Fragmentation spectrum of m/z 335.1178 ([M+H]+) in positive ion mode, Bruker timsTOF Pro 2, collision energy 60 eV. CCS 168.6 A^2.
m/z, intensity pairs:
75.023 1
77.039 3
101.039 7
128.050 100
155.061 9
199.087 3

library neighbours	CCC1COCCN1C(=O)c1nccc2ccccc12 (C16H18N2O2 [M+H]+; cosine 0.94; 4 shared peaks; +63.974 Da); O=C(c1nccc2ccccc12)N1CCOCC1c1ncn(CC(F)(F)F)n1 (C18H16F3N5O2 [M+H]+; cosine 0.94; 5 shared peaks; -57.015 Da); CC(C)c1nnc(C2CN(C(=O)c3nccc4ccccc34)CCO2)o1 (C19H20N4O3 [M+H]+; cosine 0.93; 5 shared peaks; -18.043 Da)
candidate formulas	C16H24Cl2O3 (+0.8 ppm), C15H18N4O3S (+1.7 ppm), C12H24F2O4S2 (+6.3 ppm), C11H24ClFN2O4S (-7.2 ppm); 78 CHNOPSFCl formulas within 10 ppm
formula	C15H18N4O3S
fragments	155.061 C10H7N2+, 128.050 C9H6N+
smiles	CNS(=O)(=O)N1CCN(C(=O)c2nccc3ccccc23)CC1
